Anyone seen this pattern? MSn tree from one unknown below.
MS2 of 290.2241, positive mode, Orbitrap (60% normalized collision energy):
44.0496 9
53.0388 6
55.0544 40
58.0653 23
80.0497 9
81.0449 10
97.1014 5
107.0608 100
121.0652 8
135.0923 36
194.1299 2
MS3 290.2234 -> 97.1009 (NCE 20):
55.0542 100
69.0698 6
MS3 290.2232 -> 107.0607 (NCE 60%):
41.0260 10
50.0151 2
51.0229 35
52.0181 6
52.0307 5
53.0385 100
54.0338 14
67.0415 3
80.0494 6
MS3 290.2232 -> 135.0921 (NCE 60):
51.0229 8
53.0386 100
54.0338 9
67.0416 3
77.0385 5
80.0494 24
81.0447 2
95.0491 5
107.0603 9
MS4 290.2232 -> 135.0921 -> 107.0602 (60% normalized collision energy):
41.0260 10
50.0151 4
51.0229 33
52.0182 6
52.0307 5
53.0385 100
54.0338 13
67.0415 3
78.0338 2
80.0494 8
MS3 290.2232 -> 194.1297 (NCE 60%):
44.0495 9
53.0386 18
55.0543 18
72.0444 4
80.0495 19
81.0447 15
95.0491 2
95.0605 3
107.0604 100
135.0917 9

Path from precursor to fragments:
C17H28N3O+ -(C10H15N3O)-> C7H13+
C17H28N3O+ -(C11H21NO)-> C6H7N2+
C17H28N3O+ -(C9H17NO)-> C8H11N2+ -(C2H4)-> C6H7N2+
C17H28N3O+ -(C7H12)-> C10H16N3O+
Adduct: [M+H]+
Formula: C17H27N3O
Smiles: CN(CC1CCCCC1)C(=O)Cn1cc(C2CCC2)cn1
